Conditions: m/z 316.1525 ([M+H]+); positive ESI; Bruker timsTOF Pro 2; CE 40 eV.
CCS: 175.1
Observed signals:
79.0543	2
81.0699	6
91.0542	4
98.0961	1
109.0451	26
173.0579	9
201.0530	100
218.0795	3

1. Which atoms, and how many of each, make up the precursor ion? C16H21F3NO2+
2. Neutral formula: C16H20F3NO2
3. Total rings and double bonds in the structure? 6
4. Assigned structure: O=C(NC1CCCC1CO)c1ccc(CCC(F)(F)F)cc1
